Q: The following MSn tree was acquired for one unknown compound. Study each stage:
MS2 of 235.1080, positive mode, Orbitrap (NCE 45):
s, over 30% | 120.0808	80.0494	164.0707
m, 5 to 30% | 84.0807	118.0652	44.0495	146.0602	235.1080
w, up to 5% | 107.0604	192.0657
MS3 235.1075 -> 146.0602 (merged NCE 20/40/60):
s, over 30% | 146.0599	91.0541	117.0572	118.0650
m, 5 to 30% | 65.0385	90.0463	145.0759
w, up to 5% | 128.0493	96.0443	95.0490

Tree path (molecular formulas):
C12H15N2O3+ -(C3H7NO2)-> C9H8NO+
Which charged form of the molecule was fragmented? [M+H]+
Which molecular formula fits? C12H14N2O3
Q: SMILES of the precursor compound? CCN1C(=O)CC(C(=O)O)C1c1cccnc1
